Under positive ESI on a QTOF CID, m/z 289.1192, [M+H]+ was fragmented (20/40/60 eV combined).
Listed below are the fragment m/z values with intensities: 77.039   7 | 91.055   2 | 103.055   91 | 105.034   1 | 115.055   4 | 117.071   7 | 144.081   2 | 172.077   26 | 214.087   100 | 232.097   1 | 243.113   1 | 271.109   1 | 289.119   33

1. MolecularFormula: C15H16N2O4
2. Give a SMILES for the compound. Cc1nc(CCC(=O)NCC(=O)O)oc1-c1ccccc1
